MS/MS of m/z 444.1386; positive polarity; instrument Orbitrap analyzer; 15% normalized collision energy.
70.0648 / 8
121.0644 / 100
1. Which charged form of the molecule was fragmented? [M+H]+
2. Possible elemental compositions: C22H22FN3O4S (-0.4 ppm), C16H25Cl2F2N5O3 (+2.4 ppm), C19H23F2N3O5S (-3.0 ppm), C23H23FNO5P (+3.5 ppm), C22H19F2N3O5 (+4.6 ppm); 121 CHNOPSFCl formulas within 5 ppm
3. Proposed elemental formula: C22H22FN3O4S
4. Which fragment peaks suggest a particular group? 121.0644 = methoxybenzyl
5. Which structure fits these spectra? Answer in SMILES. COc1ccc(CN(C(=O)c2cc(S(=O)(=O)Nc3ccccc3F)c[nH]2)C2CC2)cc1
